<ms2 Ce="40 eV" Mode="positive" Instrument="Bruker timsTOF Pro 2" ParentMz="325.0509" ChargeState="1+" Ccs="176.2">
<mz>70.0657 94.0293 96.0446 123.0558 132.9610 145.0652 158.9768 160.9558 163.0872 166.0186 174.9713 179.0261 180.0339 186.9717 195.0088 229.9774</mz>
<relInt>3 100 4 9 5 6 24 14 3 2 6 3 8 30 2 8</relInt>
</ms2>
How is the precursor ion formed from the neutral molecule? [M+H]+
Composition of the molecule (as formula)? C15H14Cl2N2O2
Functional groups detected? amide, benzene ring, pyrrolidine, aryl chloride
Give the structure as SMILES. O=C(c1cc[nH]c1)N1CCC(Oc2ccc(Cl)c(Cl)c2)C1
